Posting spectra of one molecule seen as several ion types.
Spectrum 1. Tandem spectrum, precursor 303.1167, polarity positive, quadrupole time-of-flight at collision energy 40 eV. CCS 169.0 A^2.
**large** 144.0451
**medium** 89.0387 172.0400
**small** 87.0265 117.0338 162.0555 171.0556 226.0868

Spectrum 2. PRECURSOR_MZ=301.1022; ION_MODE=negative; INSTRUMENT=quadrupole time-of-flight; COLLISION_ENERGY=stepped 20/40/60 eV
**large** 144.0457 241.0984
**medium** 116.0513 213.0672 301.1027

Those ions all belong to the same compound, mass 302.1094 from 303.1167 as [M+H]+, 302.1095 from 301.1022 as [M-H]-.
Determine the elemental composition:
C16H18N2O2S
Fragment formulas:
from the [M+H]+ precursor, 172.0400 C10H6NO2+; 144.0451 C9H6NO+
Resolved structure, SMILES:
CC1(C)CN(C(=O)c2cc3ccccc3c(=O)[nH]2)CCS1
